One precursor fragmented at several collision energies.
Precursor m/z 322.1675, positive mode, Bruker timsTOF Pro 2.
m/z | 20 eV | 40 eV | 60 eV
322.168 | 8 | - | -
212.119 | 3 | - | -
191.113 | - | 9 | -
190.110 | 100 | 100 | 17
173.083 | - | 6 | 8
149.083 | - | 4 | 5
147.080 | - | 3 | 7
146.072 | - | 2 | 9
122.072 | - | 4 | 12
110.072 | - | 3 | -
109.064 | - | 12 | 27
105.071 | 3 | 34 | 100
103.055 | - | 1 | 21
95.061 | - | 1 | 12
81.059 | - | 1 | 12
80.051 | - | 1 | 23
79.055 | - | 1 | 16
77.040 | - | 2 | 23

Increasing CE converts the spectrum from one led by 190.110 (C9H12N5+) to one led by 105.071 (C8H9+).
PRECURSOR_TYPE: [M+H]+
Main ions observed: 190.110 C9H12N5+; 122.072 C6H8N3+; 105.071 C8H9+; 103.055 C8H7+; 95.061 C5H7N2+; 79.055 C6H7+; 77.040 C6H5+
Determine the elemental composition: C18H19N5O
Canonical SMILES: Cc1cccc(CC(=O)Nc2cc(C)nn2-c2ccc(C)nn2)c1
